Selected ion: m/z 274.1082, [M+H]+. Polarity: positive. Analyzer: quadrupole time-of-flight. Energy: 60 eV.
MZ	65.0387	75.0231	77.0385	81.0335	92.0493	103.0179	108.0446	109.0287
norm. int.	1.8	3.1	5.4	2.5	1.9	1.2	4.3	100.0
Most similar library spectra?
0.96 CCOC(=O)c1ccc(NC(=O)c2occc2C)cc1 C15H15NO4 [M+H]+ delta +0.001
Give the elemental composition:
C15H15NO4
Fragment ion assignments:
109.0287 C6H5O2+; 108.0446 C6H6NO+; 77.0385 C6H5+; 75.0231 C6H3+
Moieties:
ester; amide; benzene ring; furan
What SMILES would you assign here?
CCOC(=O)c1ccc(NC(=O)c2ccc(C)o2)cc1
